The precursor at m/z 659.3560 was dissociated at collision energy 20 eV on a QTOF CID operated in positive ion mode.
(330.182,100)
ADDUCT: [2M+H]+
FORMULA: C18H23N3O3
FRAGMENTS: 330.182 C18H24N3O3+
